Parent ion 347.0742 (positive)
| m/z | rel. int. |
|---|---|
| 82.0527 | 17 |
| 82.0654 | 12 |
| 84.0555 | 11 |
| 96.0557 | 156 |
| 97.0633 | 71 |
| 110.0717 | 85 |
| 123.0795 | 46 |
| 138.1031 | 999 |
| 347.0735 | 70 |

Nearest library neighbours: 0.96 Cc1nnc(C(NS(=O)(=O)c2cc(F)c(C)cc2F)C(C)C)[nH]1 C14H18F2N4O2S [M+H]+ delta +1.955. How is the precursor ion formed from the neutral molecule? [M+H]+. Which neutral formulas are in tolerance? C13H16ClFN4O2S (+0.8 ppm), C17H14O8 (-5.6 ppm), C16H12F2N4OS (-8.9 ppm); 121 CHNOPSFCl formulas within 10 ppm. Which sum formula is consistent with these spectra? C13H16ClFN4O2S. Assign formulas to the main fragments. 138.1031 C7H12N3+, 96.0557 C4H6N3+. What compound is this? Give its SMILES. Fc1cccc(Cl)c1S(=O)(=O)NC(c1nnc(C)[nH]1)C(C)C. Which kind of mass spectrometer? Bruker timsTOF Pro 2. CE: 20/40/60 eV combined. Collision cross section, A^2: 173.5.
